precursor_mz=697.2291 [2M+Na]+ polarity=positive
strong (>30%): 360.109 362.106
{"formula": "C16H20ClN3O3", "rdbe": "8", "instrument": "Bruker timsTOF Pro 2", "collision_energy": "40 eV", "ccs": "246.8"}
